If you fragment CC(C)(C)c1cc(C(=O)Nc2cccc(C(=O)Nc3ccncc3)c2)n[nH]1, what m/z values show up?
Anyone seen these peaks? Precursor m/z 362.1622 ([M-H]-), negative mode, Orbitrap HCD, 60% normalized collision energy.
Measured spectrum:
+, below 5%	199.123	195.056	81.045
++, 5-30%	119.024	41.998	238.061	92.050
+++, above 30% of base peak	44.998	123.092	212.082
